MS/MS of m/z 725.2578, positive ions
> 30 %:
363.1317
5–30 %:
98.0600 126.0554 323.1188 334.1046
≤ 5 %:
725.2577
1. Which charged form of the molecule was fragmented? [2M+H]+
2. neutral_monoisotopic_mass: 362.1242
3. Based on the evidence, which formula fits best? C19H17F3N2O2
4. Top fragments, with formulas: 363.1317 C19H18F3N2O2+, 126.0554 C6H8NO2+, 98.0600 C5H8NO+
5. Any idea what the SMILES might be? O=C1CCC(C(=O)Nc2ccc(-c3ccccc3)c(C(F)(F)F)c2)CN1
6. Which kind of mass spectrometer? Bruker timsTOF Pro 2
7. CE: 20/40/60 eV combined
8. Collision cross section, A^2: 250.7
